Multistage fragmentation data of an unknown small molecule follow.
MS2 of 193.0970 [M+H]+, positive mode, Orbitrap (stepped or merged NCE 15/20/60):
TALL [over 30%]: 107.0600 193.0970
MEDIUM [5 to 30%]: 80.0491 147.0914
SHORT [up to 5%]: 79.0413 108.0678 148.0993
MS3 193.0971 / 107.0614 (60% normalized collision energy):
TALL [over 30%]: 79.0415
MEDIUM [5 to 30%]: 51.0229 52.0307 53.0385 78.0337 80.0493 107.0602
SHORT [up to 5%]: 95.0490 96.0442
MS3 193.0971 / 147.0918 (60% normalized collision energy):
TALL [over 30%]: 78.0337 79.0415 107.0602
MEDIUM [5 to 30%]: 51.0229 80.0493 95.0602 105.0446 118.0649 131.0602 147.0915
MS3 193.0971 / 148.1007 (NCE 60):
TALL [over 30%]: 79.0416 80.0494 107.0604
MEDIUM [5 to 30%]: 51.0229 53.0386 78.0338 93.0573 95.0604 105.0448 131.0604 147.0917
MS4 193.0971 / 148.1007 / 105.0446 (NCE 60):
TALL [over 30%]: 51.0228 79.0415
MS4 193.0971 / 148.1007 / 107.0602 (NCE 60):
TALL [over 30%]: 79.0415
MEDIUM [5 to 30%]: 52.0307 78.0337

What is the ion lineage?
C10H13N2O2+, minus C4H6O2 gives C6H7N2+
C10H13N2O2+, minus CH2O2 gives C9H11N2+
- What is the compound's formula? C10H12N2O2
- Give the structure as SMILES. c1cnccc1N1CCC(C(=O)O)C1
